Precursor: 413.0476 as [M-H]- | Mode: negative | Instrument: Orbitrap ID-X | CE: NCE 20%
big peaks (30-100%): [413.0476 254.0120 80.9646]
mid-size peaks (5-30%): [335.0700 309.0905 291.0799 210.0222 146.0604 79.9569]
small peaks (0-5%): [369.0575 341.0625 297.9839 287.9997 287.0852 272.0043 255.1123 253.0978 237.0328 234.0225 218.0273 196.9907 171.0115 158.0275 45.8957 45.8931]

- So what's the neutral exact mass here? 414.0555
- Formula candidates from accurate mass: C9H12F6N6O4S (+0.9 ppm), C16H18N2O7S2 (-1.6 ppm), C21H16Cl2N2O3 (+2.6 ppm), C10H14ClF2N8O4P (+4.0 ppm); 140 CHNOPSFCl formulas within 5 ppm
- Which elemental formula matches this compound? C16H18N2O7S2
- Any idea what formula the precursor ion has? C16H17N2O7S2-
- Compound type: Amino acids, peptides, and analogues
- Give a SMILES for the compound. O=C(NC1C(=O)N2C1SC(C)(C)C2C(=O)O)C(c1ccccc1)S(=O)(=O)O
- Which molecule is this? Sulbenicillin
